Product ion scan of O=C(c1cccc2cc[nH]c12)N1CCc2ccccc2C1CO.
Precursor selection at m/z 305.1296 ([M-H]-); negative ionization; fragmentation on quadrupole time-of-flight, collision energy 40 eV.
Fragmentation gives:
Mass | abundance | Ion
:--- | :--- | :---
115.042 | 0.05 | C8H5N-
116.051 | 1.00 | C8H6N-
144.045 | 0.07 | C9H6NO-
230.096 | 0.03 | 
257.109 | 0.30 | C18H13N2-
258.088 | 0.03 | 
275.119 | 0.27 | C18H15N2O-
